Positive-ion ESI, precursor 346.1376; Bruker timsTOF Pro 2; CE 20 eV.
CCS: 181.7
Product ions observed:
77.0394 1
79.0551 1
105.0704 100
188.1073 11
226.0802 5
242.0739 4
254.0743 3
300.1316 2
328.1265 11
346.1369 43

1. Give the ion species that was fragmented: [M+H]+
2. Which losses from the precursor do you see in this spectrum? H2O (water) to 328.1265
3. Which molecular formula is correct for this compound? C18H17F2N3O2
4. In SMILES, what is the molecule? Cc1ccc(CN2CCC(NC(=O)c3ncc(F)cc3F)C2=O)cc1
